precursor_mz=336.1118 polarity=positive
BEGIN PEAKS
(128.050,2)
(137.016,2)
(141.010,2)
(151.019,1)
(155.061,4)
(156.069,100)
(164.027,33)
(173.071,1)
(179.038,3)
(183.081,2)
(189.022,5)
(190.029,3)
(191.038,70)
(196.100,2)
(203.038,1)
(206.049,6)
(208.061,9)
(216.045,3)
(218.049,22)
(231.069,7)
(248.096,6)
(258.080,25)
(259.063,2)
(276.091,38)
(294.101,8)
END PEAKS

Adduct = [M+H]+
Neutral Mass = 335.1037
Formula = C16H18ClN3O3
Fragments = 276.091 C14H15ClN3O+, 191.038 C10H8ClN2+, 156.069 C10H8N2+
Smiles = CC(=O)OC(C)(C)C(=O)NCc1c(Cl)cccc1-n1ccnc1
Instrument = Bruker timsTOF Pro 2
Collision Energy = 40 eV
Ccs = 170.1
